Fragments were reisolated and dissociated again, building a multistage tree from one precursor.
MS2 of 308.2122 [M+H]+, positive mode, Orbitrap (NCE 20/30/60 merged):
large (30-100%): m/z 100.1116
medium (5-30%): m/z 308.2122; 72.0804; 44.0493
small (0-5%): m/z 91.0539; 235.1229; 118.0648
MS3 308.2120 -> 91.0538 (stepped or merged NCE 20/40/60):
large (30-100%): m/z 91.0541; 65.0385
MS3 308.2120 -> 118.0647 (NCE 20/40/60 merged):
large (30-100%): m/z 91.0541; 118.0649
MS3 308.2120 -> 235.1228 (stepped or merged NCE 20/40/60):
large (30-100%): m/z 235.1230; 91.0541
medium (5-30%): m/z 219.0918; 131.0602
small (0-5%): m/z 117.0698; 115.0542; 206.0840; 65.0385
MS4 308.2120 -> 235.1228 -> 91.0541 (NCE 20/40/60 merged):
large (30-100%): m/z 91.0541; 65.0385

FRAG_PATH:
C20H26N3+ -(C13H19N3)-> C7H7+
C20H26N3+ -(C4H11N)-> C16H15N2+ -(C9H8N2)-> C7H7+
FORMULA: C20H25N3
SMILES: CCN(CC)CCn1c(Cc2ccccc2)nc2ccccc21
NAME: RL4C6UA9R2
